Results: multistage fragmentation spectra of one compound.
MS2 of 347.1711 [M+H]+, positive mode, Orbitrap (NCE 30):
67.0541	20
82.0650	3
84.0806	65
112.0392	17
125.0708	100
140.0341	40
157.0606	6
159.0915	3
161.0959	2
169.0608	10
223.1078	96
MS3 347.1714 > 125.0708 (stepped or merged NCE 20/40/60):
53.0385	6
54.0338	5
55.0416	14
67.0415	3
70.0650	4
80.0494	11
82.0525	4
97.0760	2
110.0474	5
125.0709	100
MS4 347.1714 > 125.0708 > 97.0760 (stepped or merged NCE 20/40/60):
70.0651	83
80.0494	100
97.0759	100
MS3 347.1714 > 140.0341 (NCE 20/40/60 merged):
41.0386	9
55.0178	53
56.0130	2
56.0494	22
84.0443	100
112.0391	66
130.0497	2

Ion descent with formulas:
C17H23N4O4+ -(C11H14N2O3)-> C6H9N2O+ -(CO)-> C5H9N2+
C17H23N4O4+ -(C11H17N3O)-> C6H6NO3+
{"formula": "C17H22N4O4", "smiles": "CCc1cnc(OC2CCN(C(=O)CN3C(=O)CCC3=O)CC2)nc1"}
